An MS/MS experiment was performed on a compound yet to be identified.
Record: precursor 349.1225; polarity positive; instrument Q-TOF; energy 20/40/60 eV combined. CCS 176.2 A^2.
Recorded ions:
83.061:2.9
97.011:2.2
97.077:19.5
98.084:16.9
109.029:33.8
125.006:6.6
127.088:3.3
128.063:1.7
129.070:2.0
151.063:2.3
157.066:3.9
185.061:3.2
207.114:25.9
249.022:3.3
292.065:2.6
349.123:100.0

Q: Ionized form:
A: [M+H]+
Q: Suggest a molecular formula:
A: C17H20N2O4S
Q: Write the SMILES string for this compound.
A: CC1CN(C(=O)c2occc2CS(=O)(=O)c2ccccc2)CCN1
Q: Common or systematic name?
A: 1-{3-[(benzenesulfonyl)methyl]furan-2-carbonyl}-3-methylpiperazine
